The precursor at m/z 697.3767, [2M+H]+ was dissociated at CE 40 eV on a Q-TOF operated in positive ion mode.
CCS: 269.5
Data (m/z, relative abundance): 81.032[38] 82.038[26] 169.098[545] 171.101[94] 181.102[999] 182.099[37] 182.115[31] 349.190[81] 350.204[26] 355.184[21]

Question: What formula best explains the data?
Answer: C22H24N2O2
Question: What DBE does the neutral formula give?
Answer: 12
Question: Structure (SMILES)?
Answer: CC(NCC(=O)N(C)Cc1ccco1)c1ccc(-c2ccccc2)cc1
